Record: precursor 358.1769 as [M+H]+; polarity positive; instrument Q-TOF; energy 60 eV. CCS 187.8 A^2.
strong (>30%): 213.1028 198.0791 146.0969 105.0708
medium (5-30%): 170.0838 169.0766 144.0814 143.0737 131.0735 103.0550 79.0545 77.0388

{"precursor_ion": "C19H24N3O4+", "fragments": "213.1028 C13H13N2O+; 198.0791 C12H10N2O+; 105.0708 C8H9+", "diagnostic_ions": "77.0388 = phenyl", "formula": "C19H23N3O4", "smiles": "Cc1ccc(C)c(-n2ncc(C(=O)N3CCOC(CC(=O)O)C3)c2C)c1"}
